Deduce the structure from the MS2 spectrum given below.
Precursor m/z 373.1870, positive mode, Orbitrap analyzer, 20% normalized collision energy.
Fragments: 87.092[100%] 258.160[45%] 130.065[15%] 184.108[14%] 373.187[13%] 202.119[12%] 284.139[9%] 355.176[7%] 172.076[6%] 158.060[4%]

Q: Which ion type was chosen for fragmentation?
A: [M+H]+
Q: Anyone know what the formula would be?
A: C19H24N4O4
Q: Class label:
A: Organoheterocyclic compounds > Indoles and derivatives > Tryptamines and derivatives
Q: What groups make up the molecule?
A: carboxylic acid, amide, urea, benzene ring, indole, piperazine
Q: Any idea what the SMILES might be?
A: C(CC(=O)O)NC(=O)N1CCN(C(=O)CCc2c[nH]c3ccccc23)CC1
Q: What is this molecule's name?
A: N-({4-[3-(1H-indol-3-yl)propanoyl]piperazin-1-yl}carbonyl)-beta-alanine
